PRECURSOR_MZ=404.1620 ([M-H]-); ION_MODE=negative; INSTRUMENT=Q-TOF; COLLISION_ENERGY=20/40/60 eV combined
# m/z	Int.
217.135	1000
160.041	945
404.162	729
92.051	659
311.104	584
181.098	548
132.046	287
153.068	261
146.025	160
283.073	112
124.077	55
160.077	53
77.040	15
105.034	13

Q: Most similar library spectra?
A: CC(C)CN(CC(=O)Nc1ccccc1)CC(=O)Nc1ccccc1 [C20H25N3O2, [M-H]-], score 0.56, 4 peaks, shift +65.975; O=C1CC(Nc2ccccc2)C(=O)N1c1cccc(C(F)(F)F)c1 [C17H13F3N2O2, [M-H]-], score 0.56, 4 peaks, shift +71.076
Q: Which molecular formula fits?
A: C23H23N3O4
Q: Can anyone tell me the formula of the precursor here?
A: C23H22N3O4-
Q: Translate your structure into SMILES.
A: CC(C)(C(=O)Nc1ccccc1)N(C(=O)CN1C(=O)c2ccccc2C1=O)C1CC1
Q: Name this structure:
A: 2-[N-cyclopropyl-2-(1,3-dioxo-2,3-dihydro-1H-isoindol-2-yl)acetamido]-2-methyl-N-phenylpropanamide
